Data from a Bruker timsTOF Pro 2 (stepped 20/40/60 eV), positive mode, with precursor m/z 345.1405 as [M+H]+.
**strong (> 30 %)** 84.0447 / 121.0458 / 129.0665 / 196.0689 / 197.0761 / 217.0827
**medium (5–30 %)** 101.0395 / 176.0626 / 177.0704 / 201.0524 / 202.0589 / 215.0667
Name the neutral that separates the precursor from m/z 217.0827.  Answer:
C5H8N2O2
What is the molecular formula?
C19H18F2N2O2
Total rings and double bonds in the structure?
11
Functional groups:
amide; lactam; benzene ring; aryl fluoride
Compound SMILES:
c1ccc(CC(NC(=O)C2CCC(=O)N2)c2cccc(F)c2)cc1F
